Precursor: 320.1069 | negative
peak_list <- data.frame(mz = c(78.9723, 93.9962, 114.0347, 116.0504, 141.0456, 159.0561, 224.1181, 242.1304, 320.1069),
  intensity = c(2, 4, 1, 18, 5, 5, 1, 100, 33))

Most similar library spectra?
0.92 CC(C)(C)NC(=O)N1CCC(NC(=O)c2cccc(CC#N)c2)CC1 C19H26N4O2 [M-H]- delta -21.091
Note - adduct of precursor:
[M-H]-
Monoisotopic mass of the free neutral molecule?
321.1147
Determine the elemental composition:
C15H19N3O3S
Which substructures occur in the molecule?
amide, sulfonamide, benzene ring, indole, pyrrolidine
Propose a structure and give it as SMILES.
CS(=O)(=O)N1CCCC1CNC(=O)c1cccc2cc[nH]c12
So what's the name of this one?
N-{[(2R)-1-methanesulfonylpyrrolidin-2-yl]methyl}-1H-indole-7-carboxamide
Which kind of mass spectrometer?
Bruker timsTOF Pro 2
Which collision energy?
stepped 20/40/60 eV
Collision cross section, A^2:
180.5
